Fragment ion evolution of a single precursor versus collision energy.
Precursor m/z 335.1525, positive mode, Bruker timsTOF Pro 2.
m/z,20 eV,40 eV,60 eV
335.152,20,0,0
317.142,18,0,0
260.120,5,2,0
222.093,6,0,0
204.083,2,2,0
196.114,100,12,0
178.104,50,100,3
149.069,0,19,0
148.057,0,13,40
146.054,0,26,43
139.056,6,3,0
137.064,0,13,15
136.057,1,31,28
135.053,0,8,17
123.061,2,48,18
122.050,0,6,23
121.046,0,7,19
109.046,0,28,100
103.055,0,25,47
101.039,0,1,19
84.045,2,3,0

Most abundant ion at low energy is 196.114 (C11H15FNO+); at high energy it is 109.046 (C7H6F+).
{"adduct": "[M+H]+", "fragments": "317.142 C16H18FN4O2+; 196.114 C11H15FNO+; 178.104 C11H13FN+; 148.057 C9H7FN+; 137.064 C8H8FN+; 136.057 C8H7FN+; 135.053 C7H7N2O+; 123.061 C8H8F+", "formula": "C16H19FN4O3", "smiles": "Cc1nonc1CNC(=O)N1CC(C)OC(c2ccc(F)cc2)C1", "name": "2-(4-fluorophenyl)-6-methyl-N-[(4-methyl-1,2,5-oxadiazol-3-yl)methyl]morpholine-4-carboxamide"}
